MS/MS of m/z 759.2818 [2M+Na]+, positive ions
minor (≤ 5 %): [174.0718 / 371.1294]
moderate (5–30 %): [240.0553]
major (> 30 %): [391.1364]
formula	C17H19F3N4O2
groups	alcohol; urea; benzene ring; piperidine; pyrazole; aryl fluoride
smiles	Cc1cc(NC(=O)N2CCC(F)(F)C(CO)C2)nn1-c1cccc(F)c1
instrument	Bruker timsTOF Pro 2
collision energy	60 eV
ccs	258.9
